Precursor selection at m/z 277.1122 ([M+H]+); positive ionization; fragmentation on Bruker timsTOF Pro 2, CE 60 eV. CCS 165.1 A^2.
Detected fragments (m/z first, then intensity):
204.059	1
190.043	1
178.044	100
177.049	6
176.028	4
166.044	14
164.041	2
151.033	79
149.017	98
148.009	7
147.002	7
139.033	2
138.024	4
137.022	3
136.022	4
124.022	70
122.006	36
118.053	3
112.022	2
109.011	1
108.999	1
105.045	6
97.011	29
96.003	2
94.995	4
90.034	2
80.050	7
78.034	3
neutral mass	276.1045
precursor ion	C13H17N4OS+
fragments	178.044 C8H8N3S+, 151.033 C7H7N2S+, 149.017 C7H5N2S+
formula	C13H16N4OS
rdbe	8
groups	amide, aniline nitrogen, thiophene, pyrimidine
smiles	CCNC(=O)C1CN(c2ncnc3c(C)csc23)C1
